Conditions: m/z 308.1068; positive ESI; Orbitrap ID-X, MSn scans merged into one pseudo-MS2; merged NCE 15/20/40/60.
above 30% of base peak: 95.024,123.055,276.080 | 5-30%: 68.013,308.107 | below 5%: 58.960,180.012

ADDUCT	[M+H]+
NEUTRAL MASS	307.0991
FORMULA	C14H17N3O3S
PRECURSOR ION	C14H18N3O3S+
NEUTRAL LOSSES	CH4O (methanol) to 276.080
GROUPS	ester, amide, methoxy, thiophene, pyrazole
SMILES	CCn1cc(C(=O)Nc2sc(C)c(C)c2C(=O)OC)cn1
